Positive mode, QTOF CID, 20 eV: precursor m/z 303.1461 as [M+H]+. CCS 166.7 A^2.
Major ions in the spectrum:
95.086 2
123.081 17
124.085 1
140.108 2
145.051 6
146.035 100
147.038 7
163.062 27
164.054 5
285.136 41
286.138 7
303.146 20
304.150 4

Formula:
C15H18N4O3
Connectivity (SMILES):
CC1(NC(=O)c2cnn3cccnc23)CCCCC1C(=O)O
